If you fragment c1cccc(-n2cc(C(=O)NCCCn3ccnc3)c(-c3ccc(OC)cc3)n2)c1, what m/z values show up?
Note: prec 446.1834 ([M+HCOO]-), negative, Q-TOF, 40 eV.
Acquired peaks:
strong (>30%): 249.104 [C16H13N2O-]
medium (5-30%): 234.079
weak (<5%): 234.090 116.051 67.030 [C3H3N2-]
CCS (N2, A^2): 218.4
